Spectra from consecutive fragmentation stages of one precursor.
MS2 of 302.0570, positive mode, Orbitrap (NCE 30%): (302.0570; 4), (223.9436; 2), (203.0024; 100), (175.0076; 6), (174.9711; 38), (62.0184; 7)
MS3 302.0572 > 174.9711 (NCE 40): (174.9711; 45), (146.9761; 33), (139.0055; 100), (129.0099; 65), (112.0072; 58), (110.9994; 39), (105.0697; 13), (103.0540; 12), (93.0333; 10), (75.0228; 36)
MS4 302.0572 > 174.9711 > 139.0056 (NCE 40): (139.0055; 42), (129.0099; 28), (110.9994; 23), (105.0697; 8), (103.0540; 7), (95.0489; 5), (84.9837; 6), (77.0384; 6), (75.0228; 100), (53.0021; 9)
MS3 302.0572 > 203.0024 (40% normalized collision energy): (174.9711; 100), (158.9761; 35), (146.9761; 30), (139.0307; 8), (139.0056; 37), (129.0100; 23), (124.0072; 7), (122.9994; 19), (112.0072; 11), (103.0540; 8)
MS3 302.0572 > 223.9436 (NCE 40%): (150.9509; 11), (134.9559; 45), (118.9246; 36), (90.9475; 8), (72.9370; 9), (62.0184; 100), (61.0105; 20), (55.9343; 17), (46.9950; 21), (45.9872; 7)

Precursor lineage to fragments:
C11H14Cl2N5O+ -(C4H9N5)-> C7H5Cl2O+
C11H14Cl2N5O+ -(C2H5N5)-> C9H9Cl2O+
Adduct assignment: [M+H]+
Formula: C11H13Cl2N5O
Structure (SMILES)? c1c(Cl)cc(CNc2nnnn2C)c(OCC)c1Cl
